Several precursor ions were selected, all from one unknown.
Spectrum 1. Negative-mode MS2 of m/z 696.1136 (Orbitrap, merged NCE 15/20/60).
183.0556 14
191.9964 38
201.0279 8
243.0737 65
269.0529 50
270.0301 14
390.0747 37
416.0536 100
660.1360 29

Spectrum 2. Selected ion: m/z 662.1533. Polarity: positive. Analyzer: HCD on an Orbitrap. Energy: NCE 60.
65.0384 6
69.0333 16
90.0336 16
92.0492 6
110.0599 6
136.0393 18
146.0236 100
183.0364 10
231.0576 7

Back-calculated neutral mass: 661.1442 from 696.1136 as [M+Cl]-; 661.1460 from 662.1533 as [M+H]+.
1. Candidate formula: C32H23ClF3N7O4
2. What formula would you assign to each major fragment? from the [M+H]+ precursor, 183.0364 C8H5F2N2O+, 92.0492 C6H6N+, 90.0336 C6H4N+, 69.0333 C4H5O+
3. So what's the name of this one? EGFR-IN-8
4. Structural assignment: O=C(Nc1cccc(-c2nc(-c3ccc(NC(=O)c4cccnc4)cc3Cl)no2)c1)Nc1ccc(NC(=O)C2CC2)c(C(F)(F)F)c1
